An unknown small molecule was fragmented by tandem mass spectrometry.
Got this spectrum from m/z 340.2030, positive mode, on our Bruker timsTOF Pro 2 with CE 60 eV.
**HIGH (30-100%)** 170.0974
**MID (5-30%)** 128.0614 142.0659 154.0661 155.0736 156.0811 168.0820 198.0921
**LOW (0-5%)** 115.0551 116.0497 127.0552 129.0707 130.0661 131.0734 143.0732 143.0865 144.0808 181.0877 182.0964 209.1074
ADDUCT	[M+H]+
FORMULA	C20H25N3O2
SMILES	Cc1nc2ccccc2c(C)c1CC(=O)N(CC(N)=O)C1CCCC1
